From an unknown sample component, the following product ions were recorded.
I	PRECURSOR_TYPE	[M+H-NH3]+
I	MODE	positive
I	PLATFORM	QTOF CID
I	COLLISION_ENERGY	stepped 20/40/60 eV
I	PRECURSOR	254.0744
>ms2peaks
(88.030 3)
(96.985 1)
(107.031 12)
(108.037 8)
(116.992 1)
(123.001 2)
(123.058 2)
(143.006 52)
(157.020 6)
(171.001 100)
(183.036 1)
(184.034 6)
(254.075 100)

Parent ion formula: C13H14ClFNO+
What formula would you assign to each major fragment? 184.034 C9H8ClFN+; 171.001 C8H5ClFO+; 143.006 C7H5ClF+; 108.037 C7H5F+; 107.031 C7H4F+
State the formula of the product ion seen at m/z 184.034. C9H8ClFN+
Name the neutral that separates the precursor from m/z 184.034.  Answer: C4H6O
Formula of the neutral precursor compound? C13H16ClFN2O
Q: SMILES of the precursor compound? Cc1cc(C(=O)N2CCCC2CN)c(Cl)cc1F
